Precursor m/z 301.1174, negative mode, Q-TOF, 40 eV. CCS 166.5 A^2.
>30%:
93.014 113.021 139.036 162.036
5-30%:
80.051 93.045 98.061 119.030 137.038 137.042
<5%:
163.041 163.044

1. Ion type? [M-H]-
2. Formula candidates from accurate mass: C10H23ClN2O6 (+0.7 ppm), C14H17F3N2O2 (+1.5 ppm), C11H18F4N2O3 (-2.2 ppm), C12H22N4OS2 (+3.9 ppm), C9H24ClN4O3P (-9.2 ppm); 38 CHNOPSFCl formulas within 10 ppm
3. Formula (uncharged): C14H17F3N2O2
4. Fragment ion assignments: 162.036 C9H5FNO-; 139.036 C8H5F2-; 113.021 C6H3F2-; 98.061 C5H8NO-; 93.014 C6H2F-
5. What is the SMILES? CC(NC(=O)N1CC(F)CC1CO)c1ccc(F)cc1F
